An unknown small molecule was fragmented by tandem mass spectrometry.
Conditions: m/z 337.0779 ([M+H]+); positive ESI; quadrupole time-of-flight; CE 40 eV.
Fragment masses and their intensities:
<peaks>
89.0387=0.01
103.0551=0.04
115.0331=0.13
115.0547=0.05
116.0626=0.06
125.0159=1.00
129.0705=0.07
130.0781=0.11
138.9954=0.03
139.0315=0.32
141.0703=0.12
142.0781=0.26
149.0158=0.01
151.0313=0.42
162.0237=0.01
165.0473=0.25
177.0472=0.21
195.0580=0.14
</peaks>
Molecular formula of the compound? C16H17ClN2O2S. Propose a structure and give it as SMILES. Cc1cnc(NC(=O)C2(c3ccccc3Cl)CCOCC2)s1. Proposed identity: 4-(2-chlorophenyl)-N-(5-methyl-1,3-thiazol-2-yl)oxane-4-carboxamide.
